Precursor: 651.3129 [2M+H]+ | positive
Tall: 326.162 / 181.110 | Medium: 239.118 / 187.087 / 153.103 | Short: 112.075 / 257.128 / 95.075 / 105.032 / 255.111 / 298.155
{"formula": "C17H19N5O2", "fragments": "326.162 C17H20N5O2+, 239.118 C15H15N2O+, 181.110 C8H13N4O+", "rdbe": "11", "smiles": "OC1(Cn2ccnn2)CCN(Cc2cc(-c3ccccc3)on2)C1", "name": "1-[(5-phenyl-1,2-oxazol-3-yl)methyl]-3-[(1H-1,2,3-triazol-1-yl)methyl]pyrrolidin-3-ol", "instrument": "Bruker timsTOF Pro 2", "collision_energy": "40 eV", "ccs": "242.5"}
